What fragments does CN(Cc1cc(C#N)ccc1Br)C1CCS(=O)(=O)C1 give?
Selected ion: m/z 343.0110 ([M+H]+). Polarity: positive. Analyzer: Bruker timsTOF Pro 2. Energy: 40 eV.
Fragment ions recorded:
MZ	rel. int.	label
193.961	100	C8H5BrN+
115.042	17	C8H5N+
114.034	5	C8H4N+
148.043	2	C5H10NO2S+
CCS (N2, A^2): 168.8
